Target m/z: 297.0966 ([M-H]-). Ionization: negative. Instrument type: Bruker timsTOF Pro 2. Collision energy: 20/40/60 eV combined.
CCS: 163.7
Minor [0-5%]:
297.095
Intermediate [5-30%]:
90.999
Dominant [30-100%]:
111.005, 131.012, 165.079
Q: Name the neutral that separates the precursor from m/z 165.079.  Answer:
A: C6H3F3
Q: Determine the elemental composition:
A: C13H13F3N4O
Q: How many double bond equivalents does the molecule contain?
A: 8
Q: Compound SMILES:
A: Cc1nc(CCCNC(=O)c2c(F)cc(F)cc2F)n[nH]1
